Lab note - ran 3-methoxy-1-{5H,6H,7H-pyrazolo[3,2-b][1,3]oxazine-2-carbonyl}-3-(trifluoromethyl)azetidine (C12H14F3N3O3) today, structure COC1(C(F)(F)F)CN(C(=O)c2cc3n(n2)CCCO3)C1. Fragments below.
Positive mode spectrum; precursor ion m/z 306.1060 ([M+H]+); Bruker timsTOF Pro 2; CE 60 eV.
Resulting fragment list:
<pre>
151.051	999
123.056	38
123.020	45
111.020	39
95.024	149
93.045	87
68.013	39
</pre>
CCS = 160.1
